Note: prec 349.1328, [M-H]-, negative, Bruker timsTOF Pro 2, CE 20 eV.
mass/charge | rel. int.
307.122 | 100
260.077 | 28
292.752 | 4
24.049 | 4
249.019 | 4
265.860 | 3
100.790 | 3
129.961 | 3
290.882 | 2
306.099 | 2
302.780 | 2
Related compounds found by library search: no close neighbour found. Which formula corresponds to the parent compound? C18H23ClN2O3. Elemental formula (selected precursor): C18H22ClN2O3-. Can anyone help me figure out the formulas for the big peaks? 307.122 C16H20ClN2O2-. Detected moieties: amide, alcohol, benzene ring, piperidine, aryl chloride. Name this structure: 1-acetyl-N-{[1-(4-chlorophenyl)cyclopropyl]methyl}-3-hydroxypiperidine-3-carboxamide. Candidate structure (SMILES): C1CN(C(C)=O)CC(O)(C(=O)NCC2(c3ccc(Cl)cc3)CC2)C1.
